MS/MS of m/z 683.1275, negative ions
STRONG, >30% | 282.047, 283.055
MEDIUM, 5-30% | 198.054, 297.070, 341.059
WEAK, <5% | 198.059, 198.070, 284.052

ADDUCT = [2M-H]-
FORMULA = C17H14N2O4S
FRAGMENTS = 283.055 C15H11N2O2S-
GROUPS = carboxylic acid; amide; benzene ring; thiazole
SMILES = Cc1ncsc1C(=O)Nc1ccc(OCC(=O)O)c2ccccc12
NAME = 2-{[4-(4-methyl-1,3-thiazole-5-amido)naphthalen-1-yl]oxy}acetic acid
INSTRUMENT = Bruker timsTOF Pro 2
COLLISION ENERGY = 40 eV
CCS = 246.2
